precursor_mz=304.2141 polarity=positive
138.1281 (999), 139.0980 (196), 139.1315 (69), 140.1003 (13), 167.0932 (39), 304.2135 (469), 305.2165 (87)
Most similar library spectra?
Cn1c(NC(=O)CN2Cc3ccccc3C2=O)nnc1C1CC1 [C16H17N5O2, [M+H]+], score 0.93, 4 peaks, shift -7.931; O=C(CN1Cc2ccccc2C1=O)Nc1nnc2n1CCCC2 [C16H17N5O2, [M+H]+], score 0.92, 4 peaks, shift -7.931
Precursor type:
[M+H]+
Formula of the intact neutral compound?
C16H25N5O
Which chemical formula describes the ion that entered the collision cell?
C16H26N5O+
What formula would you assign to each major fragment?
167.0932 C7H11N4O+, 139.0980 C6H11N4+, 138.1281 C9H16N+
Total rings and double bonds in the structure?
7
What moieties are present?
amide; secondary amine; piperidine; pyrazole
Annotation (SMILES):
O=C(Nc1cc2n(n1)CCNC2)C1NCCC2CCCCC21
Instrument:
Bruker timsTOF Pro 2
Energy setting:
20 eV
Collision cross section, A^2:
173.6
